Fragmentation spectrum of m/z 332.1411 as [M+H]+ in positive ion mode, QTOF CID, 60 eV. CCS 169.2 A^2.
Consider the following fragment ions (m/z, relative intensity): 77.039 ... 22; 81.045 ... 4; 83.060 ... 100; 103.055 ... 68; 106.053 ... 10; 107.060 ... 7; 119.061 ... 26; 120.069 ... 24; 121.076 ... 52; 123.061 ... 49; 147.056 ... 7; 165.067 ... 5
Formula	C17H18FN3O3
Groups	carboxylic acid, lactam, benzene ring, imidazole, aryl fluoride
Smiles	Cn1ccnc1C1C(C(=O)O)CC(=O)N1CCc1ccccc1F
